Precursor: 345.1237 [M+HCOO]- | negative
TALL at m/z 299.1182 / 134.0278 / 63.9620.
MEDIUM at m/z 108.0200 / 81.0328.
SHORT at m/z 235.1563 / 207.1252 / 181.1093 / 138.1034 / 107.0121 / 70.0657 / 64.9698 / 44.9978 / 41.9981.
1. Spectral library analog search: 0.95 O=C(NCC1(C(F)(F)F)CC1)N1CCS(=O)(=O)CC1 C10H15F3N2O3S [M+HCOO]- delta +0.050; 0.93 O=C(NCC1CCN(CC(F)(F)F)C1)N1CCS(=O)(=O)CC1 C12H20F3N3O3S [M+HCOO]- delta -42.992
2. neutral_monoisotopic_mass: 300.1256
3. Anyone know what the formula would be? C12H20N4O3S
4. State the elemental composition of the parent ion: C13H21N4O5S-
5. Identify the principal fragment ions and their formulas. 299.1182 C12H19N4O3S-; 134.0278 C4H8NO2S-; 108.0200 C4H2N3O-; 81.0328 C3H3N3-; 63.9620 O2S-
6. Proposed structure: CC(C)(C)n1cc(NC(=O)N2CCS(=O)(=O)CC2)cn1
7. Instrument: Orbitrap ID-X
8. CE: NCE 15/20/60 merged
